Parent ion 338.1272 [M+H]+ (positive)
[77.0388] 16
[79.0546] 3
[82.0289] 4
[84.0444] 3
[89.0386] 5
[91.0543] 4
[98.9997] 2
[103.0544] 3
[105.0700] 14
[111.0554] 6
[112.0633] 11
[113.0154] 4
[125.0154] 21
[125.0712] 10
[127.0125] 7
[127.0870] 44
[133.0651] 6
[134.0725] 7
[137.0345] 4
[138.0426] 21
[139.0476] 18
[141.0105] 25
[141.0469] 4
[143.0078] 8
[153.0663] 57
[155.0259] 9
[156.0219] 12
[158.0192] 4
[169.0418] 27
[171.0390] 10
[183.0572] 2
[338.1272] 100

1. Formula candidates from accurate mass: C16H20ClN3O3 (+1.8 ppm), C14H25ClNO4P (-3.1 ppm), C9H14F3N9O2 (-6.9 ppm); 60 CHNOPSFCl formulas within 10 ppm
2. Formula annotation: C16H20ClN3O3
3. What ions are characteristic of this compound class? 125.0154 = chlorobenzyl, 77.0388 = phenyl
4. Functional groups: amide; methoxy; benzene ring; pyrazole; aryl chloride
5. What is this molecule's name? N-[(4-chloro-2-ethoxyphenyl)methyl]-5-methoxy-1,3-dimethyl-1H-pyrazole-4-carboxamide
6. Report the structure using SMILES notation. CCOc1cc(Cl)ccc1CNC(=O)c1c(C)nn(C)c1OC
7. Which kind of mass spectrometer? Bruker timsTOF Pro 2
8. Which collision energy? 20/40/60 eV combined
9. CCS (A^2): 182.8
